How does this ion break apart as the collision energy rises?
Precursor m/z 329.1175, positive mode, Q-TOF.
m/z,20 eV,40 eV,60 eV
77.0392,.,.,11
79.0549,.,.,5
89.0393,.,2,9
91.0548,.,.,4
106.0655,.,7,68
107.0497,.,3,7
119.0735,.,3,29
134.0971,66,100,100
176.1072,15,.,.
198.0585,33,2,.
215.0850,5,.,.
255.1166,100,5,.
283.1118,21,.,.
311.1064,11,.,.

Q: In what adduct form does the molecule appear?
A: [M+H]+
Q: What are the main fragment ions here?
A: 311.1064 C14H19N2O4S+, 283.1118 C13H19N2O3S+, 255.1166 C12H19N2O2S+, 198.0585 C9H12NO2S+, 176.1072 C11H14NO+, 106.0655 C7H8N+, 77.0392 C6H5+
Q: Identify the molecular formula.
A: C14H20N2O5S
Q: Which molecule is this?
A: 2-({[4-(ethylsulfamoyl)phenyl]methyl}carbamoyl)-2,2-dimethylacetic acid
Q: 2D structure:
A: CCNS(=O)(=O)c1ccc(CNC(=O)C(C)(C)C(=O)O)cc1
